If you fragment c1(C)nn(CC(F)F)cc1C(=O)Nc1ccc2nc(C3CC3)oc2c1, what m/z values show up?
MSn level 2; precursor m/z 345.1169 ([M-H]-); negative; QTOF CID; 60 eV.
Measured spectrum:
77.0390   20%; 89.9986   15% <C5NO->; 104.0382   21% <C6H4N2->; 105.0457   80% <C6H5N2->; 125.0525   17% <C6H6FN2->; 130.0673   11%; 145.0415   13%; 145.0582   76% <C6H7F2N2->; 158.0482   71% <C9H6N2O->; 159.0185   15% <C8H3N2O2->; 173.0717   100% <C10H9N2O->; 250.0652   11%
